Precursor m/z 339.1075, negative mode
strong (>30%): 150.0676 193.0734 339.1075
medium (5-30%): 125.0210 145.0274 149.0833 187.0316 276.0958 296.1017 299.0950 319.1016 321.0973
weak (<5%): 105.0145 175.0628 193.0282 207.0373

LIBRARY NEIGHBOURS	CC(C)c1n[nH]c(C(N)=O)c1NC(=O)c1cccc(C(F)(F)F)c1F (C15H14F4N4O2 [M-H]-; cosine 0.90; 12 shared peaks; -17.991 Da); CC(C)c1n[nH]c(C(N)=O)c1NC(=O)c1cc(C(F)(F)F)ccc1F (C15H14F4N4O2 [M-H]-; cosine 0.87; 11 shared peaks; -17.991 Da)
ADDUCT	[M-H]-
NEUTRAL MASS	340.1147
FORMULA	C15H15F3N4O2
GROUPS	amide, benzene ring, pyrazole, aryl fluoride
SMILES	CC(C)c1n[nH]c(C(N)=O)c1NC(=O)c1cccc(C(F)F)c1F
INSTRUMENT	Bruker timsTOF Pro 2
COLLISION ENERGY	stepped 20/40/60 eV
CCS	175.5
